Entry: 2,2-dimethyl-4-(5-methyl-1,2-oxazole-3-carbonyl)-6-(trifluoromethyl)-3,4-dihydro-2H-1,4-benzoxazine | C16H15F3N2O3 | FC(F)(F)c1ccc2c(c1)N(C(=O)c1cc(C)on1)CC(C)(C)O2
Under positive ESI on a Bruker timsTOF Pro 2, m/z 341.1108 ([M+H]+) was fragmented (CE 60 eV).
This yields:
strong (>30%): 110.0246 188.0324 [C8H5F3NO+]
medium (5-30%): 82.0655 [C5H8N+] 133.0267 [C6H4F3+] 148.0372 [C6H5F3N+] 161.0220 [C7H4F3O+] 202.0476 [C9H7F3NO+] 214.0485 [C10H7F3NO+] 216.0628 [C10H9F3NO+]
weak (<5%): 176.0328 [C7H5F3NO+] 204.0275 [C8H5F3NO2+] 215.0549 [C10H8F3NO+]
